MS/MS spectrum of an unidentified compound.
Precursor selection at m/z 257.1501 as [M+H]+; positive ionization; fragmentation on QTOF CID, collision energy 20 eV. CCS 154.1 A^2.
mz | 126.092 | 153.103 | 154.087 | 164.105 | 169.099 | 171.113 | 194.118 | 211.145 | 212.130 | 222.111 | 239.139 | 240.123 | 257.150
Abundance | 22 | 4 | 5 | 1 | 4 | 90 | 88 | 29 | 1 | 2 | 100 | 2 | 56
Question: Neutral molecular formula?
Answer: C12H20N2O4
Question: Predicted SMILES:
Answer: CC(C)(O)C(=O)N1CC2COCCC2(C(N)=O)C1
